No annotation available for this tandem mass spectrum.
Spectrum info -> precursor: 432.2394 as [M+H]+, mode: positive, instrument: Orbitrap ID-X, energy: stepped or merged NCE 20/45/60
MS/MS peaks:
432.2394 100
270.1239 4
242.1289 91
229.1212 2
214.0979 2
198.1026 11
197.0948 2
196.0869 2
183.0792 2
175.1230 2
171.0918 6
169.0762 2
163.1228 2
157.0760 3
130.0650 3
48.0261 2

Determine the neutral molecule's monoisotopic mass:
431.2321
Which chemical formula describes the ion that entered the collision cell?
C25H30N5O2+
Dominant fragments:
270.1239 C15H16N3O2+; 242.1289 C14H16N3O+; 198.1026 C12H12N3+; 171.0918 C11H11N2+
m/z 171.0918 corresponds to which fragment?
C11H11N2+
Mass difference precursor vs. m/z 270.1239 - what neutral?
C10H14N2
Provide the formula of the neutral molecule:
C25H29N5O2
Total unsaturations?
14
Functional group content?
amide; aniline nitrogen; benzene ring; piperazine; morpholine; pyrazole
Resolved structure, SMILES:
O=C(Cn1cc(-c2ccccc2)c(N2CCOCC2)n1)N1CCN(c2ccccc2)CC1
